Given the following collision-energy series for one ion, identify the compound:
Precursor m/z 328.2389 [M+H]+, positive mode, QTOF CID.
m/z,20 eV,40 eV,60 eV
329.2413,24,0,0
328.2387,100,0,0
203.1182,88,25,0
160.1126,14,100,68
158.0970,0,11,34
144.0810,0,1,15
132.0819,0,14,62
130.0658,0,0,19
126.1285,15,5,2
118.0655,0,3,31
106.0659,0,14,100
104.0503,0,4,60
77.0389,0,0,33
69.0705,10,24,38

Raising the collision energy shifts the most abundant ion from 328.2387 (C20H30N3O+) to 106.0659 (C7H8N+).
formula: C20H29N3O
smiles: CC(C1CC1)N(C(=O)NC1CCN(c2ccccc2)CC1)C1CC1
name: 3-cyclopropyl-3-(1-cyclopropylethyl)-1-(1-phenylpiperidin-4-yl)urea
